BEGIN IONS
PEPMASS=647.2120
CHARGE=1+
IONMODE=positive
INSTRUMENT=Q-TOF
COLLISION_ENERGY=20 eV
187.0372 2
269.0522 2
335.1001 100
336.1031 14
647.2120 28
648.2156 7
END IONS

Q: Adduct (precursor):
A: [2M+Na]+
Q: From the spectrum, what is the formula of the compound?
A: C17H16N2O4
Q: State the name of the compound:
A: 3-[(2-methyl-1,3-benzoxazol-5-yl)carbamoyl]bicyclo[2.2.1]hept-5-ene-2-carboxylic acid
Q: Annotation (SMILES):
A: Cc1nc2cc(NC(=O)C3C4C=CC(C4)C3C(=O)O)ccc2o1
